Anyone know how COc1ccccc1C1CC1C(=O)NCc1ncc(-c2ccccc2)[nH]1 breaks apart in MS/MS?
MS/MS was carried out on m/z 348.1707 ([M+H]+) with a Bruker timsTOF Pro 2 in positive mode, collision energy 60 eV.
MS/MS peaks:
strong (>30%): 91.055 [C7H7+] 103.055 [C8H7+] 115.055 [C9H7+] 131.050 [C9H7O+] 132.057 [C7H6N3+] 157.077 [C10H9N2+] 160.053 [C8H6N3O+]
medium (5-30%): 117.063
CCS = 191.6
